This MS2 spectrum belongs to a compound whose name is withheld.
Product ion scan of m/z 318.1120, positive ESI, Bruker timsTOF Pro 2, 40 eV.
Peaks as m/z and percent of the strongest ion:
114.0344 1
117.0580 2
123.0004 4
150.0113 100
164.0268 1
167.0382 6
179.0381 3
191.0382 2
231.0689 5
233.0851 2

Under [M+H]+, neutral M equals 318.1120 - 1.0073 = 317.1047 Da.
Of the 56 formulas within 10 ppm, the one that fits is C15H16ClN5O (+1.2 ppm, RDBE 10).
Fragment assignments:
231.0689 C13H12ClN2+, loss of C2H5N3O
167.0382 C8H8ClN2+, loss of C7H9N3O
150.0113 C8H5ClN+, loss of C7H12N4O
123.0004 C7H4Cl+, loss of C8H13N5O
Matched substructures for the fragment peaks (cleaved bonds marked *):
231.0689 *CC1(*)CCN(Cc2ccc(Cl)cc2C#N)C1
167.0382 *N(*)Cc1ccc(Cl)cc1C#N
150.0113 *Cc1ccc(Cl)cc1C#N
123.0004 *Cc1ccc(Cl)cc1*
Matched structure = 5-chloro-2-({3-hydroxy-3-[(1H-1,2,3-triazol-1-yl)methyl]pyrrolidin-1-yl}methyl)benzonitrile, C15H16ClN5O, N#Cc1cc(Cl)ccc1CN1CCC(O)(Cn2ccnn2)C1
